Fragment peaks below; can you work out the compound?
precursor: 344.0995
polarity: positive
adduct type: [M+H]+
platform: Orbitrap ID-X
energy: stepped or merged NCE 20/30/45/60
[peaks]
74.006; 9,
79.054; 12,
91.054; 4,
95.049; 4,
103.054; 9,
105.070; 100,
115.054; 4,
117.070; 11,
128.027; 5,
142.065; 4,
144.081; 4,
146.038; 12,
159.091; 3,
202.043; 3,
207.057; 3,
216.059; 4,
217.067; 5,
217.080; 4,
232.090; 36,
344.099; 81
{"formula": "C16H17N5S2", "smiles": "CSc1nnc(CSc2ncccn2)n1CCc1ccccc1"}
